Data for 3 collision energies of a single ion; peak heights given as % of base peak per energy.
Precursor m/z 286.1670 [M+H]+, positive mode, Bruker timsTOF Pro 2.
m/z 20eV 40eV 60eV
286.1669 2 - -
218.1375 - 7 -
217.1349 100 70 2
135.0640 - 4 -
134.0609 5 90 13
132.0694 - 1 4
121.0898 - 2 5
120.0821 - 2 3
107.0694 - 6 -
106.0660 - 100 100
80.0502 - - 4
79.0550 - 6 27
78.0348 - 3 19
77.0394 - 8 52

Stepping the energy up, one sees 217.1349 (C13H17N2O+) lose its lead to 106.0660 (C7H8N+).
Main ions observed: 217.1349 C13H17N2O+; 134.0609 C8H8NO+; 106.0660 C7H8N+; 78.0348 C5H4N+; 77.0394 C6H5+. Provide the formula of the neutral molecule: C15H19N5O. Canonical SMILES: c1ncc(C(=O)N2CCCC2Cn2ccnn2)cc1CC. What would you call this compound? 3-ethyl-5-[(2S)-2-[(1H-1,2,3-triazol-1-yl)methyl]pyrrolidine-1-carbonyl]pyridine.
